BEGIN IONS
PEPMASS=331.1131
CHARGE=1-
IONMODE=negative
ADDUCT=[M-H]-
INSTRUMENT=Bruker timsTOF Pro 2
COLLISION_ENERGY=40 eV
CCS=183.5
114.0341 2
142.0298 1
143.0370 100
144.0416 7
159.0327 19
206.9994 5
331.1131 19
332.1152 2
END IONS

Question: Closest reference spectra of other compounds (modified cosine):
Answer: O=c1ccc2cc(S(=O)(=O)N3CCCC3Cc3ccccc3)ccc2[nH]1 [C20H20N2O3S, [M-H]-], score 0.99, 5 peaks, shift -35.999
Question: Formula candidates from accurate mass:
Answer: C17H20N2O3S (+2.7 ppm), C11H21N6O2PS (+5.9 ppm), C14H16N6O4 (-8.8 ppm), C13H24Cl2F2N2O (-9.0 ppm); 74 CHNOPSFCl formulas within 10 ppm
Question: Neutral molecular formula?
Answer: C17H20N2O3S
Question: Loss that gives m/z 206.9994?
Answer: C8H14N
Question: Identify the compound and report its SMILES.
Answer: O=c1ccc2cc(S(=O)(=O)N3CCC(C4CC4)CC3)ccc2[nH]1
